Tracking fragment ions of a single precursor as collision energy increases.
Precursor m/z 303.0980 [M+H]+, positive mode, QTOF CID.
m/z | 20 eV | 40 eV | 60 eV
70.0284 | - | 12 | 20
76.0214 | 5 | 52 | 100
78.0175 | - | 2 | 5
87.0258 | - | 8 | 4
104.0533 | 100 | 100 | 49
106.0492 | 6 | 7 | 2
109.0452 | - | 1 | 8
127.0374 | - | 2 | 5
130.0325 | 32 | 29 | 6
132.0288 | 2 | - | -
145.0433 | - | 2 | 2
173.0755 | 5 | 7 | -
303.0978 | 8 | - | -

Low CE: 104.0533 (C4H10NS+) most intense. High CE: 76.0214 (C2H6NS+) most intense.
FORMULA	C13H16F2N2O2S
NAME	N-[2-(3,4-difluorophenoxy)ethyl]thiomorpholine-4-carboxamide
SMILES	O=C(NCCOc1ccc(F)c(F)c1)N1CCSCC1
